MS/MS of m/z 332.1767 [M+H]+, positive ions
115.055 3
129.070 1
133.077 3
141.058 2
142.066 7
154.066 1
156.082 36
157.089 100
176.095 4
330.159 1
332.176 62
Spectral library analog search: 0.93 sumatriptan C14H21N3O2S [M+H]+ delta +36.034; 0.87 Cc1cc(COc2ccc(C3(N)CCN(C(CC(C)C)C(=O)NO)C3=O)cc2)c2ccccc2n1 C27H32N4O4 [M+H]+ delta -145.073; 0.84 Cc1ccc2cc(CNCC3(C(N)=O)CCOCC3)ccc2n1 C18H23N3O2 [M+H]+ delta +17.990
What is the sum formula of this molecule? C21H21N3O
Assign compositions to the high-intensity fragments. 176.095 C10H12N2O+; 157.089 C11H11N+; 156.082 C11H10N+; 142.066 C10H8N+; 115.055 C9H7+
SMILES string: Cc1ccc2cc(CNc3ccc4c(c3)CCC(=O)N4C)ccc2n1
Chemical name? 1-methyl-6-{[(2-methylquinolin-6-yl)methyl]amino}-1,2,3,4-tetrahydroquinolin-2-one
Which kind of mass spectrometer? Bruker timsTOF Pro 2
Which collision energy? 20/40/60 eV combined
Collision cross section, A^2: 192.2
